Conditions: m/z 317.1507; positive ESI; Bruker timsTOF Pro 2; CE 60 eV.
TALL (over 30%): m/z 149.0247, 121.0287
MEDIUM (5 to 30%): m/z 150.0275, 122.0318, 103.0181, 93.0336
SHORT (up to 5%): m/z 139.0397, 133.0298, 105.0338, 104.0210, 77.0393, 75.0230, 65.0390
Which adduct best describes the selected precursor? [M+H]+. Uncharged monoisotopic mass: 316.1423. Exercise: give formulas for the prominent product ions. 149.0247 C8H5O3+; 133.0298 C8H5O2+; 121.0287 C7H5O2+; 105.0338 C7H5O+; 103.0181 C7H3O+; 93.0336 C6H5O+; 75.0230 C6H3+. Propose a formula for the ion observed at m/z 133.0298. C8H5O2+. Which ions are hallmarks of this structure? 105.0338 = benzoyl. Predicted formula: C17H20N2O4. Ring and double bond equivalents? 9. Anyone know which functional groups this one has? carboxylic acid; amide; benzene ring; piperidine. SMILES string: O=C(O)c1cccc(C(=O)N2CCC(NC(=O)C3CC3)CC2)c1.
